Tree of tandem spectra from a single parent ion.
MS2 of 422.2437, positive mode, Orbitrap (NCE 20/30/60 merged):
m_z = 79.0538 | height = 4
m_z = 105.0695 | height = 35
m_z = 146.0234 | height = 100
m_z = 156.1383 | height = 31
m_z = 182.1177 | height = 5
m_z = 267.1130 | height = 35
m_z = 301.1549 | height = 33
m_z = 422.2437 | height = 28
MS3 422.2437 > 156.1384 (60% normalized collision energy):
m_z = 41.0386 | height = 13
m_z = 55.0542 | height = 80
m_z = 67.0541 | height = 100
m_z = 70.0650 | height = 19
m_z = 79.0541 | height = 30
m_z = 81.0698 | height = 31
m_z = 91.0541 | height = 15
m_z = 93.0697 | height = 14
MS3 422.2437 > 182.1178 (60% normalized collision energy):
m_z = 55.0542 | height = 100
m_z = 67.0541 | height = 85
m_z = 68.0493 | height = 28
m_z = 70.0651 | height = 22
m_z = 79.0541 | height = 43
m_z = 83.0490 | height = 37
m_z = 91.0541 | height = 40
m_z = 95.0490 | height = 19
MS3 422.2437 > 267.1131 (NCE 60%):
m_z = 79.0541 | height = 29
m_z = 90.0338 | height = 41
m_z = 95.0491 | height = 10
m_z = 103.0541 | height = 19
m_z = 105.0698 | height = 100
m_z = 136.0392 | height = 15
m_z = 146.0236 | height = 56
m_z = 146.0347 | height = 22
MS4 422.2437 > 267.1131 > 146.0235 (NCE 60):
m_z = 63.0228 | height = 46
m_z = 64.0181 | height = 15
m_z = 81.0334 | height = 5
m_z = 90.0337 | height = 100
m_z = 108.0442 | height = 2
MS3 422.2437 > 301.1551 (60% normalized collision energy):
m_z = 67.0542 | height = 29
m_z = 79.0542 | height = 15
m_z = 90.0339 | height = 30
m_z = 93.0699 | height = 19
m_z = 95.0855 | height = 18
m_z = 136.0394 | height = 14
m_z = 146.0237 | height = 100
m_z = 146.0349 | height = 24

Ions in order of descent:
C25H32N3O3+ -(C16H14N2O2)-> C9H18NO+
C25H32N3O3+ -(C15H16N2O)-> C10H16NO2+
C25H32N3O3+ -(C9H17NO)-> C16H15N2O2+ -(C8H11N)-> C8H4NO2+
C25H32N3O3+ -(C8H11N)-> C17H21N2O3+
Q: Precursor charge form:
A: [M+H]+
Q: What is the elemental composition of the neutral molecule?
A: C25H31N3O3
Q: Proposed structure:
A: O=C(NCCc1ccccc1)c1ccc(NC(=O)N2CCC(C3CCOCC3)C2)cc1
